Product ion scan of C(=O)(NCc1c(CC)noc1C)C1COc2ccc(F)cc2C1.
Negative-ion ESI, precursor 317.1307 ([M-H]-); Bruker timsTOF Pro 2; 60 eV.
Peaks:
m/z Abund
151.0565 999
149.0401 77
137.0408 49
135.0253 136
133.0462 25
130.0421 28
125.0400 55
124.0325 164
103.0555 66
